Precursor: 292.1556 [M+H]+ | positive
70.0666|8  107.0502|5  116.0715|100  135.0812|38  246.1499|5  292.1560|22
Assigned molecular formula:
C16H21NO4
What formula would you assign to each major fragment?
246.1499 C15H20NO2+, 135.0812 C9H11O+, 116.0715 C5H10NO2+, 107.0502 C7H7O+, 70.0666 C4H8N+
Identify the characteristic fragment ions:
107.0502 = hydroxybenzyl, 70.0666 = pyrrolinium (proline/pyrrolidine immonium)
Give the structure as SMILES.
C1CC(C(=O)O)N(C(=O)CCc2ccc(OCC)cc2)C1
Instrument:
Bruker timsTOF Pro 2
Energy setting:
20 eV
CCS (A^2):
170.5
